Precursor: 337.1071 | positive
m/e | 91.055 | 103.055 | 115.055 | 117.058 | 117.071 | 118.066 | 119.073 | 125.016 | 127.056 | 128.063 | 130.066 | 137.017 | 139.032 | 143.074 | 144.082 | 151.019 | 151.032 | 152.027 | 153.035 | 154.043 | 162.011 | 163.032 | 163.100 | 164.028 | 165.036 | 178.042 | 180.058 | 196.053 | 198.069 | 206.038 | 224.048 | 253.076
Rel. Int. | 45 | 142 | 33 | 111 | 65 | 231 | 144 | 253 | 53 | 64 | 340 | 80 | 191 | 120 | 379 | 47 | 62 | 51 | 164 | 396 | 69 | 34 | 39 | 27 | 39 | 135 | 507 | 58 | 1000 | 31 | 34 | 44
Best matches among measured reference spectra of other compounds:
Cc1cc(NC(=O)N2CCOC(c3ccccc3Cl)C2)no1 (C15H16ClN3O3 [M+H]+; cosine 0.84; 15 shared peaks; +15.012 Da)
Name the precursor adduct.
[M+H]+
Molecular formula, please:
C15H17ClN4O3
Marker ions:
125.016 = chlorobenzyl
Compound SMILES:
Cc1nonc1CNC(=O)N1CCOC(c2ccccc2Cl)C1
MS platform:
Bruker timsTOF Pro 2
CE:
40 eV
Collision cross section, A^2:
175.6
